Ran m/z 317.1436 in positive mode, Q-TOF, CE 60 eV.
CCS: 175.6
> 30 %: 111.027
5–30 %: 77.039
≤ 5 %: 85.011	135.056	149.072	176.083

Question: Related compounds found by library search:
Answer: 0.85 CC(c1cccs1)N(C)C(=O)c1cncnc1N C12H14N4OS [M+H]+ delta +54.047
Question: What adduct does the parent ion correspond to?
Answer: [M+H]+
Question: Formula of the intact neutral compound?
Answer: C16H20N4OS
Question: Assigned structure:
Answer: Cc1ccsc1CN(C)Cc1nc(N)c2c(C)c(C)oc2n1
Question: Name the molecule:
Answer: 5,6-dimethyl-2-({methyl[(3-methylthiophen-2-yl)methyl]amino}methyl)furo[2,3-d]pyrimidin-4-amine
